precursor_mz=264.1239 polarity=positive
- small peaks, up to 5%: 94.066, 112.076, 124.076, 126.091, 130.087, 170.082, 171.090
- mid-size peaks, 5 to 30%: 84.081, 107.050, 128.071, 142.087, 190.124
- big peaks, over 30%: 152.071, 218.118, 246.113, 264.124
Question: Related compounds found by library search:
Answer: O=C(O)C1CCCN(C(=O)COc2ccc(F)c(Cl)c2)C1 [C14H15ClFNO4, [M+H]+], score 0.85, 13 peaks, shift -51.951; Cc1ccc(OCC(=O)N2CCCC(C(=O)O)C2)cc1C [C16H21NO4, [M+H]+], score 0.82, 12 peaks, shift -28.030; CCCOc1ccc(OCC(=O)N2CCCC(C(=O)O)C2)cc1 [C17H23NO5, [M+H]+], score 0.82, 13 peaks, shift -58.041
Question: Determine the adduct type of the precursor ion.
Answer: [M+H]+
Question: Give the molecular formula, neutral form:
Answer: C14H17NO4
Question: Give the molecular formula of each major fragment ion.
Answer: 246.113 C14H16NO3+, 218.118 C13H16NO2+, 152.071 C8H10NO2+
Question: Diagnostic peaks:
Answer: 84.081 = tetrahydropyridinium (piperidine type)
Question: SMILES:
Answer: O=C(O)C1CCCN(C(=O)COc2ccccc2)C1
Question: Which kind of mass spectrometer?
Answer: Bruker timsTOF Pro 2
Question: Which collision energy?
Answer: 20 eV
